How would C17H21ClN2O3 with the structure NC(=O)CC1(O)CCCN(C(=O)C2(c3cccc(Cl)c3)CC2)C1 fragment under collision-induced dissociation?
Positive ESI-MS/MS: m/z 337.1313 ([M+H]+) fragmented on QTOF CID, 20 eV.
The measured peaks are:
# mz I(rel)
1 82.0653 97
2 96.0812 102
3 124.0767 67
4 141.1030 783
5 151.0314 656
6 179.0263 637
7 274.0997 159
8 302.0945 698
9 319.1216 999
10 337.1322 792
CCS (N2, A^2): 175.2
